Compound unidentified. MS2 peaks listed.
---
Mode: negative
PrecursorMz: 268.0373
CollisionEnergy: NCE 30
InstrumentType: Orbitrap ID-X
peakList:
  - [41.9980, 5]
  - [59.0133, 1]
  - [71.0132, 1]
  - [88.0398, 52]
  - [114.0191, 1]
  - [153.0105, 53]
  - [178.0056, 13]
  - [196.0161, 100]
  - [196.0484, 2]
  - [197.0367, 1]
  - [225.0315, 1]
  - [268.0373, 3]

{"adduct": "[M-H]-", "fragments": "196.0161 C9H7ClNO2-; 178.0056 C9H5ClNO-; 88.0398 C3H6NO2-; 41.9980 CNO-", "diagnostic_ions": "41.9980 = cyanate", "formula": "C12H12ClNO4", "rdbe": "7", "groups": "carboxylic acid, amide, benzene ring, aryl chloride", "smiles": "O=C(O)CCNC(=O)C1Cc2cc(Cl)ccc2O1"}
